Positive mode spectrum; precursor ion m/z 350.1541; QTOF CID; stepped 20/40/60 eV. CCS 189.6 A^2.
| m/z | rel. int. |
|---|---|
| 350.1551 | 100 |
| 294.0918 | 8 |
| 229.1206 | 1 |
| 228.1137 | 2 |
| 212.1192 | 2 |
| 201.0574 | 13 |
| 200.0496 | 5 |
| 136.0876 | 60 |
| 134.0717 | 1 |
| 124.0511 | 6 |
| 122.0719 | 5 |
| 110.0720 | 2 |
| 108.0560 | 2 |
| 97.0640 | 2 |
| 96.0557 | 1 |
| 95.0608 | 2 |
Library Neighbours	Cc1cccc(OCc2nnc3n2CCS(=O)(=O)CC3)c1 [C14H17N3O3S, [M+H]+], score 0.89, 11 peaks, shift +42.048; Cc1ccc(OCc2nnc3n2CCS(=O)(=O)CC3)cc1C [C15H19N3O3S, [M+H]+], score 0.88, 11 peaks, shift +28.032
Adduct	[M+H]+
Formula	C17H23N3O3S
Smiles	C(C)(C)(C)c1ccc(OCc2nnc3n2CCS(=O)(=O)CC3)cc1
